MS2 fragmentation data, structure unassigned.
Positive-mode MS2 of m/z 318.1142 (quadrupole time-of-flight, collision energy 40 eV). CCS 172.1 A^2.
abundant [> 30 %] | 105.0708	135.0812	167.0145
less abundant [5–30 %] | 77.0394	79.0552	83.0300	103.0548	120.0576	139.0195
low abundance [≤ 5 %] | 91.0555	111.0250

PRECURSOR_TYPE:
[M+H]+
Chemical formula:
C17H16FNO4
Groups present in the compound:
carboxylic acid, amide, methoxy, benzene ring, aryl fluoride
Suggested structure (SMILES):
c1cc(C(=O)O)cc(F)c1C(=O)NCCc1ccccc1OC
